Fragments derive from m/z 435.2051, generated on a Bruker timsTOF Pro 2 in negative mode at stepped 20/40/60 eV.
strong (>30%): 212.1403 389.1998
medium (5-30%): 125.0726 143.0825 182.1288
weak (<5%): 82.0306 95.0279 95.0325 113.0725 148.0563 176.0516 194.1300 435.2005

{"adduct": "[M+HCOO]-", "formula": "C20H27FN4O3", "smiles": "O=C(CN1CCOCC1)N1CCN(C(=O)NC2CCc3c(F)cccc32)CC1", "name": "N-(4-fluoro-2,3-dihydro-1H-inden-1-yl)-4-[2-(morpholin-4-yl)acetyl]piperazine-1-carboxamide"}
